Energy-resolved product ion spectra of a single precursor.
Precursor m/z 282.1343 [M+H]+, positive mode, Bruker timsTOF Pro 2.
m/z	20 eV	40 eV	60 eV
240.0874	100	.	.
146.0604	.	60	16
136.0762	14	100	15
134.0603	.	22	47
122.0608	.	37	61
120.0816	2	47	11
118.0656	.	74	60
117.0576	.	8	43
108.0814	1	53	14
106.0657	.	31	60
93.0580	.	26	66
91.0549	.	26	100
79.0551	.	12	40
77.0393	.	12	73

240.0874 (C11H14NO5+) rules the low-energy spectrum, and 91.0549 (C7H7+) rules the high-energy one.
FRAGMENTS: 240.0874 C11H14NO5+, 146.0604 C9H8NO+, 136.0762 C8H10NO+, 134.0603 C8H8NO+, 122.0608 C7H8NO+, 120.0816 C8H10N+, 118.0656 C8H8N+, 117.0576 C8H7N+
FORMULA: C14H19NO5
NAME: 2-{3-methyl-4-[2-(propan-2-yloxy)acetamido]phenoxy}acetic acid
SMILES: Cc1cc(OCC(=O)O)ccc1NC(=O)COC(C)C
